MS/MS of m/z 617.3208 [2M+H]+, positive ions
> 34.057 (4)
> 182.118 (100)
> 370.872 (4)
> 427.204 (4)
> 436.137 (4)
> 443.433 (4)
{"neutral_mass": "308.1558", "formula": "C16H24N2O2S", "smiles": "Cc1csc(CNC(=O)N2CCC(C3CCOCC3)C2)c1", "name": "N-[(4-methylthiophen-2-yl)methyl]-3-(oxan-4-yl)pyrrolidine-1-carboxamide", "instrument": "Bruker timsTOF Pro 2", "collision_energy": "60 eV", "ccs": "248.6"}
